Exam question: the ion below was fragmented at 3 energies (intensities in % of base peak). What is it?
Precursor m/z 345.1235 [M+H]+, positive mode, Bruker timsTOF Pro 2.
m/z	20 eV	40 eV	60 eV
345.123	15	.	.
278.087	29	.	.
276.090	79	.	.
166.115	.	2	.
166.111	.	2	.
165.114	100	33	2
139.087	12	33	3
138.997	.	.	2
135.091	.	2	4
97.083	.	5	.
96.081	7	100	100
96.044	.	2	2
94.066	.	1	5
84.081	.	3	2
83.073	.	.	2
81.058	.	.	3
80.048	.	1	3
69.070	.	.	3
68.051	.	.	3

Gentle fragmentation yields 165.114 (C8H13N4+) as the main ion, while stronger fragmentation makes 96.081 (C6H10N+) the main ion.
Question: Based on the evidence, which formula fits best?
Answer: C16H17ClN6O
Question: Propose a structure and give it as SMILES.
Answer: Clc1ccccc1-c1nnc(CN2CCCC2Cn2cncn2)o1
